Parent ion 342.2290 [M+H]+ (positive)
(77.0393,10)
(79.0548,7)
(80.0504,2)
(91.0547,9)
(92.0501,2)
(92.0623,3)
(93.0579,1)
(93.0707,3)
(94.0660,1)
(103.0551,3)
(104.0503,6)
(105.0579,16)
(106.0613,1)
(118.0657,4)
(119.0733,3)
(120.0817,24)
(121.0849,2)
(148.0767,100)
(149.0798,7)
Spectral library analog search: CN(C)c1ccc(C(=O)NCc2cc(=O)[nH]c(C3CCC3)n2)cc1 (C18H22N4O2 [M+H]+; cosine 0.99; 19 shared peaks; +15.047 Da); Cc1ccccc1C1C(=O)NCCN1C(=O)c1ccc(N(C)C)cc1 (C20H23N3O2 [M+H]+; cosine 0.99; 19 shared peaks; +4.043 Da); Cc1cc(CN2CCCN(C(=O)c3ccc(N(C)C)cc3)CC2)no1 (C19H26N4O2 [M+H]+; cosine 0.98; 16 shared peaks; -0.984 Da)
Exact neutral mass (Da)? 341.2216
Candidate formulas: C19H27N5O (+0.5 ppm), C18H32ClN3O (-4.9 ppm), C12H32N5O4P (+7.4 ppm); 19 CHNOPSFCl formulas within 10 ppm
Proposed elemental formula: C19H27N5O
What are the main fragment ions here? 148.0767 C9H10NO+, 120.0817 C8H10N+, 105.0579 C7H7N+, 91.0547 C7H7+, 77.0393 C6H5+
Annotated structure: CC(C)n1cnnc1C1CCCN(C(=O)c2ccc(N(C)C)cc2)C1
Instrument: Bruker timsTOF Pro 2
Collision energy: 60 eV
Collision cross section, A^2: 187.4
